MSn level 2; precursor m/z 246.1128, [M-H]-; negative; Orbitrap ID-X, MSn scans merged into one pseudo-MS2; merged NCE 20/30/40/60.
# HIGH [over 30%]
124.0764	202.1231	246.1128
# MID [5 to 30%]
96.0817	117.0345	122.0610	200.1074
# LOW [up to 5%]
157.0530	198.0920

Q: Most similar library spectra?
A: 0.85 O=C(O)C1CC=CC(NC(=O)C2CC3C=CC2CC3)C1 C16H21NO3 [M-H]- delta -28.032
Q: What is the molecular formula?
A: C14H17NO3
Q: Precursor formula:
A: C14H16NO3-
Q: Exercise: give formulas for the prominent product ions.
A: 202.1231 C13H16NO-, 200.1074 C13H14NO-, 124.0764 C7H10NO-
Q: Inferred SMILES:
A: CC1(C(=O)O)CCCCN1C(=O)c1ccccc1
